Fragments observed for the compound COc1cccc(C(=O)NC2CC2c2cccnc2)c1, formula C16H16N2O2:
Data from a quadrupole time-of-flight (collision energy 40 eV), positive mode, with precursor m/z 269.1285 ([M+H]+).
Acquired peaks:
MZ 77.039 INT 60 C6H5+; MZ 91.055 INT 39 C7H7+; MZ 92.026 INT 25 C6H4O+; MZ 106.066 INT 8 C7H8N+; MZ 107.050 INT 100 C7H7O+; MZ 117.058 INT 40 C8H7N+; MZ 118.066 INT 61 C8H8N+; MZ 135.045 INT 85 C8H7O2+.
CCS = 171.1
